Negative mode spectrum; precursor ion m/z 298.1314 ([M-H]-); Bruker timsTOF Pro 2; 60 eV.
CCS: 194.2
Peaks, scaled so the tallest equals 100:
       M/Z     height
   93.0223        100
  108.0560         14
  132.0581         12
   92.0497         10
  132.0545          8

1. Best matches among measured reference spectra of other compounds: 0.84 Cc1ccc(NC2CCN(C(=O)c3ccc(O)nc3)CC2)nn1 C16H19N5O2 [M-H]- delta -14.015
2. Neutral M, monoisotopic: 299.1382
3. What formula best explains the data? C15H17N5O2
4. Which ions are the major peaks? 132.0581 C7H6N3-; 108.0560 C5H6N3-
5. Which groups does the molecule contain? amide, pyridine, piperazine, pyrimidine
6. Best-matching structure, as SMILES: Cc1cc(N2CCN(C(=O)c3ccc(=O)[nH]c3)CC2)ncn1
7. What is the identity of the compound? 5-[4-(6-methylpyrimidin-4-yl)piperazine-1-carbonyl]-1,2-dihydropyridin-2-one
